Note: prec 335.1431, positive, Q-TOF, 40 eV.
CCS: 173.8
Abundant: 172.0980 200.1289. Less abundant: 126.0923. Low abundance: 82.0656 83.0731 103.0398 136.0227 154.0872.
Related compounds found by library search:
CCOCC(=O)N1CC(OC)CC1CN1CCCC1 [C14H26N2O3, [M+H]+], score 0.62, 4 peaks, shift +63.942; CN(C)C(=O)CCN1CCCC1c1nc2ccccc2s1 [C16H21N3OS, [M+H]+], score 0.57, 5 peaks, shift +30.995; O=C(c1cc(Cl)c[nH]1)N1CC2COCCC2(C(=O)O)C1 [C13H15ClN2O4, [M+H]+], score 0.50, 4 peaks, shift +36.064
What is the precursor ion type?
[M+H]+
What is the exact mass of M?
334.1351
Formula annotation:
C17H22N2O3S
Product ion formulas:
200.1289 C10H18NO3+; 172.0980 C8H14NO3+; 126.0923 C7H12NO+
What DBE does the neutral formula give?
8
Please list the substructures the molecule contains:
ester, alcohol, tertiary amine, benzene ring, pyrrolidine, thiazole
Enter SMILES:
CCOC(=O)C(C)(O)CN1CCCC1c1nc2ccccc2s1
